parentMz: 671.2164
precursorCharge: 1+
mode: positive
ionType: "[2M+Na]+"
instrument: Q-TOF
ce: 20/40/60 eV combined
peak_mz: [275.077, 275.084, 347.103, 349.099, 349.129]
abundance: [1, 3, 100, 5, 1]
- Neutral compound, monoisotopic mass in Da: 324.1144
- Which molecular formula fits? C15H20N2O4S
- Which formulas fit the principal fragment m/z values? 347.103 C15H20N2NaO4S+
